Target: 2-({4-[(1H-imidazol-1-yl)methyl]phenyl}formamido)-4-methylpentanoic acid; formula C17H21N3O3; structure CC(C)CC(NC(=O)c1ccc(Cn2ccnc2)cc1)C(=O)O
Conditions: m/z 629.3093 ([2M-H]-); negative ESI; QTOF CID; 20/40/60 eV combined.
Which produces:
**30-100%** 314.1517
**5-30%** 270.1621,157.0762,202.1242
**0-5%** 67.0307
Collision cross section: 258.9
